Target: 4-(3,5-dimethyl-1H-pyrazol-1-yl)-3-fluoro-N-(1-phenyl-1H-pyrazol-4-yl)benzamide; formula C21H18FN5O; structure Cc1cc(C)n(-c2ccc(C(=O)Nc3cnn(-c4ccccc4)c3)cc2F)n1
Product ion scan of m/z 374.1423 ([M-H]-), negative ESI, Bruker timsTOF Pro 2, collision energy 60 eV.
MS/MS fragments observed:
**>30%** 102.0346 / 153.0454 [C10H5N2-] / 154.0526 / 157.0402 / 169.0779
**5-30%** 95.0606 [C5H7N2-] / 128.0503 [C9H6N-] / 129.0454 / 141.0454 [C9H5N2-] / 142.0677 / 167.0620 [C11H7N2-] / 168.0696 / 189.0832 [C11H10FN2-] / 208.0514 / 228.0580
**<5%** 116.0513 / 119.0628 / 155.0504 / 255.0704 / 263.0903
CCS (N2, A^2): 222.2
